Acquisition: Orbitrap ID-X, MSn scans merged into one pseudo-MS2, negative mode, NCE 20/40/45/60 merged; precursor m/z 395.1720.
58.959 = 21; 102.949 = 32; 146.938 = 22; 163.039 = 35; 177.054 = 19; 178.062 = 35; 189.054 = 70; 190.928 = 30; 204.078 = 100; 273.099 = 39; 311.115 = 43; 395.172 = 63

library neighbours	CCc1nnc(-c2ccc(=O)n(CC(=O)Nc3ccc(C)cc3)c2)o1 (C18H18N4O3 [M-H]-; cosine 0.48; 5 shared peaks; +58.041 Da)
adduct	[M-H]-
formula	C21H24N4O4
fragments	311.115 C16H15N4O3-, 204.078 C10H10N3O2-, 189.054 C9H7N3O2-
smiles	Cn1c(=O)c2cc(C(=O)NCc3ccccc3)n(CC3CCCO3)c2n(C)c1=O
